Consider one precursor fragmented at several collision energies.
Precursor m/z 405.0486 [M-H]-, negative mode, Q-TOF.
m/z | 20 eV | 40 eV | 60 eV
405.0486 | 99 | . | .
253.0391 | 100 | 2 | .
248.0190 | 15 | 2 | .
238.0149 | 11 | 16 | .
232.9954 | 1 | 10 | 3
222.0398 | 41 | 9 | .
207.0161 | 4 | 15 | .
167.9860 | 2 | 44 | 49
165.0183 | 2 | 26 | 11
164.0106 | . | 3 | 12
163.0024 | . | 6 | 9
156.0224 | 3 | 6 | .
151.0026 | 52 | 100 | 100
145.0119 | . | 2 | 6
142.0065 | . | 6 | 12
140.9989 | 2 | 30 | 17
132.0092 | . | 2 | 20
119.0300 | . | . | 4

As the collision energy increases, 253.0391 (C11H10ClN2O3-) gives way to 151.0026 (C8H4FS-) as the dominant ion.
1. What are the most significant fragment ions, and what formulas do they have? 253.0391 C11H10ClN2O3-; 248.0190 C12H7FNO2S-; 222.0398 C11H9FNOS-; 167.9860 C7H3ClNO2-; 151.0026 C8H4FS-; 142.0065 C6H5ClNO-; 132.0092 C7H2NO2-
2. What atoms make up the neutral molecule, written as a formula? C19H16ClFN2O3S
3. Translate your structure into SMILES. COc1ccc(Cl)cc1NC(=O)CN(C)C(=O)c1cc2c(F)cccc2s1
